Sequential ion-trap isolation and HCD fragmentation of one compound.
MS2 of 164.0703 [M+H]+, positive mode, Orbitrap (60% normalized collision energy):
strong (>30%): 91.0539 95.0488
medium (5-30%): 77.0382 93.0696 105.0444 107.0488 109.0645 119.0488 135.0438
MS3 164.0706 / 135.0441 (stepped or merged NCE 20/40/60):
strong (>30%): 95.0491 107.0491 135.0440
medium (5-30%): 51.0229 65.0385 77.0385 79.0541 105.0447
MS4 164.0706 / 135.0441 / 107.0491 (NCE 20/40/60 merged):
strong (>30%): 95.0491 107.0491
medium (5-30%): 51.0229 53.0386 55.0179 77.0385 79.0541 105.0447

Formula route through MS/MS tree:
C9H10NO2+, minus CH3N gives C8H7O2+, minus CO gives C7H7O+
Formula: C9H9NO2
Smiles: O=C(O)c1ccc2c(c1)CNC2
Name: Isoindoline-5-carboxylic acid
